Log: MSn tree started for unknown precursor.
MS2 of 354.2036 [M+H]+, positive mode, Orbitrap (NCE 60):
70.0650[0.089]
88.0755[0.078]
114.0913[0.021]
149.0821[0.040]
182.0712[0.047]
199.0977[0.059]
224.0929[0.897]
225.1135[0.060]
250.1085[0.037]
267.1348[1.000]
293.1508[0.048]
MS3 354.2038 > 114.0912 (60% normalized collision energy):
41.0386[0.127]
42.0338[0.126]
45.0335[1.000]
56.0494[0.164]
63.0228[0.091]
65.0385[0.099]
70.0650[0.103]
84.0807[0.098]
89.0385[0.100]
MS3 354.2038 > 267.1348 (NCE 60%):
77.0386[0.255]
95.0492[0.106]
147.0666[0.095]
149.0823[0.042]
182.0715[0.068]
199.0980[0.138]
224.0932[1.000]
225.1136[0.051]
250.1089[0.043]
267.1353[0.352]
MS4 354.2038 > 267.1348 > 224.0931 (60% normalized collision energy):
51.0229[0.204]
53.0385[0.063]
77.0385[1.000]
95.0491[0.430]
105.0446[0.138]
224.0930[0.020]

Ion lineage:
C18H24N7O+ -(C12H12N6)-> C6H12NO+
C18H24N7O+ -(C4H9NO)-> C14H15N6+ -(C2H5N)-> C12H10N5+
Which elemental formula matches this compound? C18H23N7O. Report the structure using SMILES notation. Cn1ncc2c(Nc3ccccc3)nc(N3CCN(CCO)CC3)nc21.
